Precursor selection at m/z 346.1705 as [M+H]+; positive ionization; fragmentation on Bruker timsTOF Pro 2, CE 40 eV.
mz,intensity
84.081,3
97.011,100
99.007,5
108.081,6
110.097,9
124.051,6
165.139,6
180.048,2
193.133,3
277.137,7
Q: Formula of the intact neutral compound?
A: C17H23N5OS
Q: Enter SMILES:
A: N(Cc1ccsc1)(C(=O)CCn1cncn1)C1CC12CCNCC2
Q: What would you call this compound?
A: N-{6-azaspiro[2.5]octan-1-yl}-N-[(thiophen-3-yl)methyl]-3-(1H-1,2,4-triazol-1-yl)propanamide
